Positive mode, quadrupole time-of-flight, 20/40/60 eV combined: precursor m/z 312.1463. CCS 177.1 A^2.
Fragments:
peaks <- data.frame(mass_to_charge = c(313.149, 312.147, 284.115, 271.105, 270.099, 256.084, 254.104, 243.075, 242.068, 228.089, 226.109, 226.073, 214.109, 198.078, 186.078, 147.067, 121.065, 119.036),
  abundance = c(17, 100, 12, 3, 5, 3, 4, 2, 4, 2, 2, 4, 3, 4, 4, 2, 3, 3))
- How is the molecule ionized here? [M+H]+
- Neutral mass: 311.1382
- Molecular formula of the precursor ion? C16H18N5O2+
- Annotate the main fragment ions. 284.115 C14H14N5O2+, 270.099 C13H12N5O2+, 226.073 C11H8N5O+
- Assign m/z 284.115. C14H14N5O2+
- Neutral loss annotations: C2H4 (ethylene) to 284.115
- What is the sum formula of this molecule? C16H17N5O2
- Rings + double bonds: 11
- Which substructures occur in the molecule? aniline nitrogen; benzene ring; imidazole; pyrimidine
- Which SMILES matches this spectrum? CCn1cnc2c(Nc3ccc4c(c3)OCCCO4)ncnc21
